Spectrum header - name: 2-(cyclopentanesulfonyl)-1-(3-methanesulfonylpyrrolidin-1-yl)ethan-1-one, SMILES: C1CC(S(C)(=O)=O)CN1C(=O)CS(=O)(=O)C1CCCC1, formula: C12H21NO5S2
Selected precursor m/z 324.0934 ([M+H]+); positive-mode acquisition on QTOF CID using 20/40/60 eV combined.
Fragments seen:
**INTENSE (>30%)** 150.059 [C5H12NO2S+]	174.059 [C7H12NO2S+]	324.094 [C12H22NO5S2+]
**MODERATE (5-30%)** 94.066 [C6H8N+]	176.038 [C6H10NO3S+]	192.069 [C7H14NO3S+]
**FAINT (<5%)** 70.066 [C4H8N+]	111.068 [C6H9NO+]
CCS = 169.8
